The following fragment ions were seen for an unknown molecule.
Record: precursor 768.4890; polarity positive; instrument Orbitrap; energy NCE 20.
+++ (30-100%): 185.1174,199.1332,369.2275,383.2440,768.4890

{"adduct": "[M+NH4]+", "neutral_mass": "750.4554", "precursor_ion": "C41H70NO12+", "formula": "C41H66O12", "rdbe": "9", "class": "Phenylpropanoids and polyketides / Macrolides and analogues", "np_class": "Polyketides; Polyethers; Macrotetrolides", "groups": "lactone", "smiles": "CC1C(=O)OC(C)CC2CCC(O2)C(C)C(=O)OC(CC)CC2CCC(O2)C(C)C(=O)OC(C)CC2CCC(O2)C(C)C(=O)OC(C)CC2CCC1O2", "name": "Monactin", "main_genus": "Streptomyces"}
